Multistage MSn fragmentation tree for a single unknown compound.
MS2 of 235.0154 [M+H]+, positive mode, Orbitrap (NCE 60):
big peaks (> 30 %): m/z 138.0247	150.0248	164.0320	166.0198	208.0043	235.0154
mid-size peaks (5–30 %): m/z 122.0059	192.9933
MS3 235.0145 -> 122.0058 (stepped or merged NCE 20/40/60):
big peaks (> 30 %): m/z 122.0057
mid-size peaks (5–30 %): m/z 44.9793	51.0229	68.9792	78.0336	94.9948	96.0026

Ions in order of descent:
C8H6F3N2OS+ -(C2H2F3NO)-> C6H4NS+
FORMULA	C8H5F3N2OS
SMILES	O(c1ccc2nc(N)sc2c1)C(F)(F)F
NAME	riluzole
